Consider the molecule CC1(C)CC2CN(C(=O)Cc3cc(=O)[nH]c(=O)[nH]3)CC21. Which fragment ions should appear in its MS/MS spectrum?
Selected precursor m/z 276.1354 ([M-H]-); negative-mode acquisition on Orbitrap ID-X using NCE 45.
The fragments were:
#m/z	intensity (%)	ion
151.014	100	C6H3N2O3-
41.998	38	CNO-
108.009	20	C5H2NO2-
65.003	9	C4HO-
64.019	7	C4H2N-
65.998	5
276.135	4	C14H18N3O3-
